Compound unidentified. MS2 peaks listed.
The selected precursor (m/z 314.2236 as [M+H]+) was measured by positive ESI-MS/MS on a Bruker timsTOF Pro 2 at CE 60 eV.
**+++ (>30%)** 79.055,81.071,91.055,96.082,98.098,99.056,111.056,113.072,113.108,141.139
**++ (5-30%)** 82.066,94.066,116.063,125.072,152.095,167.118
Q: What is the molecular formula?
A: C19H27N3O
Q: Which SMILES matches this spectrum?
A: CN1C2CCC1CN(C(=O)NC1CC(c3ccccc3)C1)CC2
